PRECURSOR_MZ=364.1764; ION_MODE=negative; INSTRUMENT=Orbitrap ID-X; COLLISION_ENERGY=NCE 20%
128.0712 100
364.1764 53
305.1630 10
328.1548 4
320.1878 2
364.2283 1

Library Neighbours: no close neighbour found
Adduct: [M-H]-
Neutral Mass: 365.1838
Formula: C19H27NO6
Fragments: 328.1548 C19H22NO4-, 305.1630 C17H23NO4-, 128.0712 C6H10NO2-
Rdbe: 7
Smiles: CCC(C(=O)N1CCCCC1C(=O)O)c1cc(OC)c(OC)c(OC)c1
